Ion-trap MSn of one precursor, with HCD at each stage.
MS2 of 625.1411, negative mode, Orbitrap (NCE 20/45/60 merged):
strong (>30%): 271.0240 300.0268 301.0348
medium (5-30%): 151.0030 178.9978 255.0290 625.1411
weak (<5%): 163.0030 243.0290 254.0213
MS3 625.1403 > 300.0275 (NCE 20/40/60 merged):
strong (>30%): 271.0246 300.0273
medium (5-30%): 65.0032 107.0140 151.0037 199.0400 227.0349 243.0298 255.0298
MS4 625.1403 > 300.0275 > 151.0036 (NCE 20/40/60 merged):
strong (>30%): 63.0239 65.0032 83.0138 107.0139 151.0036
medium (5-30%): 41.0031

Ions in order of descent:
C27H29O17- -(C12H21O10)-> C15H8O7-
{"adduct": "[M-H]-", "formula": "C27H30O17", "np_class": "Shikimates and Phenylpropanoids; Flavonoids", "name": "Quercetin 3-gentiobioside", "smiles": "c1(-c2oc3cc(O)cc(O)c3c(=O)c2OC2OC(COC3OC(CO)C(O)C(O)C3O)C(O)C(O)C2O)ccc(O)c(O)c1"}
